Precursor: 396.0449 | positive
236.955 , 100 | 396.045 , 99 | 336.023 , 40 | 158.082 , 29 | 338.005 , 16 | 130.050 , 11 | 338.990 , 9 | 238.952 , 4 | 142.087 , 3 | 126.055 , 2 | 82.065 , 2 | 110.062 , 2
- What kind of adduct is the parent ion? [M+H]+
- Formula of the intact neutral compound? C17H18BrNO5
- Annotated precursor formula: C17H19BrNO5+
- MS2 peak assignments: 336.023 C15H15BrNO3+; 236.955 C10H6BrO2+; 158.082 C7H12NO3+
- Candidate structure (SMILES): COC(=O)C1CN(C(=O)c2oc3ccc(Br)cc3c2C)CC(C)O1
- Which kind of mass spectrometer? Bruker timsTOF Pro 2
- Energy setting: 20 eV
- CCS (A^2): 183.6
